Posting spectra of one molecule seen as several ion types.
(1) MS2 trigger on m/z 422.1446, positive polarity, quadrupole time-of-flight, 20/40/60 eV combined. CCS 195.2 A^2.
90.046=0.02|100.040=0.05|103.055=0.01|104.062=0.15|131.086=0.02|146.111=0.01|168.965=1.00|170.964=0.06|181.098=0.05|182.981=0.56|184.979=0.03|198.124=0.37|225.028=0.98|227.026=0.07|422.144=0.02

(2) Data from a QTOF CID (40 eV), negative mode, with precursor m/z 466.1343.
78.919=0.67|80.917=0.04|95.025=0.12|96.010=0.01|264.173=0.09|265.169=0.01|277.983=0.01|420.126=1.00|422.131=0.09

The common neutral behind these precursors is 421.1373 from 422.1446 as [M+H]+; 421.1361 from 466.1343 as [M+HCOO]-.
1. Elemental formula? C20H28BrN3O2
2. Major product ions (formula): from the [M+H]+ precursor, 225.028 C11H14Br+, 198.124 C9H16N3O2+, 182.981 C8H8Br+, 181.098 C9H13N2O2+
3. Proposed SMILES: CC(C)C(C)(NC(=O)CCc1nc(C(C)(C)C)no1)c1ccc(Br)cc1
